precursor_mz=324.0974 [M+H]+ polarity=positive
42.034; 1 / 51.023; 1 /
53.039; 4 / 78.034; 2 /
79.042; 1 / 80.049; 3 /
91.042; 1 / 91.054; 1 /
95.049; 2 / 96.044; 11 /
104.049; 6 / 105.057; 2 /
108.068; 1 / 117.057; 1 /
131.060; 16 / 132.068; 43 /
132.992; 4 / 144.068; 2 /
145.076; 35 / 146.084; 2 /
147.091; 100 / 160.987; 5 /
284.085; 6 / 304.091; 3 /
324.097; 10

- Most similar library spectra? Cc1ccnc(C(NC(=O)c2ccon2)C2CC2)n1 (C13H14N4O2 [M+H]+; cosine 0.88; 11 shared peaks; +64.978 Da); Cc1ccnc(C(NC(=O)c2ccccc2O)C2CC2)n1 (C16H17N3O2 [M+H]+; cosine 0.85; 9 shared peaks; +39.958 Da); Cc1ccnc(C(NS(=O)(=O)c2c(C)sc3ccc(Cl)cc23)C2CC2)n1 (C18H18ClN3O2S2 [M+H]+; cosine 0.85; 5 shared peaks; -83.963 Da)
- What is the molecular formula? C15H15F2N3OS
- What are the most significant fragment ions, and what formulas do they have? 147.091 C9H11N2+, 145.076 C9H9N2+, 132.068 C8H8N2+
- Contained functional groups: amide, thiophene, pyrimidine
- Structure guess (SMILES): C1CC1C(NC(=O)c1ccsc1C(F)F)c1nccc(C)n1
- Instrument: Orbitrap ID-X, MSn scans merged into one pseudo-MS2
- Collision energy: NCE 15/20/30/40/60 merged
